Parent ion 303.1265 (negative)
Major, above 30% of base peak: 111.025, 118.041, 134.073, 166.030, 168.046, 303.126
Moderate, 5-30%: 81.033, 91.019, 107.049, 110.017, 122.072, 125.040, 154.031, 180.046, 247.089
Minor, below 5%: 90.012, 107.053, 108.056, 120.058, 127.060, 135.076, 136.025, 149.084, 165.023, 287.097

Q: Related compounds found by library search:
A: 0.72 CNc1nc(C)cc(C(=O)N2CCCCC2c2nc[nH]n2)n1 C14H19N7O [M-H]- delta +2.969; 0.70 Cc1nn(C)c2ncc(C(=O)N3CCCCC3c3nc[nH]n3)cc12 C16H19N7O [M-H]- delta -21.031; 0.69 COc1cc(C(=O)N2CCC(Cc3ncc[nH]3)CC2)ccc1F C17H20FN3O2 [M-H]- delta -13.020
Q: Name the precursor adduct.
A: [M-H]-
Q: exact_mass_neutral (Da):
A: 304.1336
Q: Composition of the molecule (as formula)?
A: C15H17FN4O2
Q: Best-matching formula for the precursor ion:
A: C15H16FN4O2-
Q: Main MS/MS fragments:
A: 154.031 C7H5FNO2-; 134.073 C7H8N3-; 118.041 C6H4N3-; 111.025 C6H4FO-; 91.019 C6H3O-
Q: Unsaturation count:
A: 9
Q: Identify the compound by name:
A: 1-(4-fluoro-3-methoxybenzoyl)-2-(1H-1,2,4-triazol-3-yl)piperidine
Q: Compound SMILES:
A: COc1cc(C(=O)N2CCCCC2c2nc[nH]n2)ccc1F
Q: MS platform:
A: Bruker timsTOF Pro 2
Q: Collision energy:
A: 40 eV
Q: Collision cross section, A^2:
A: 167.6
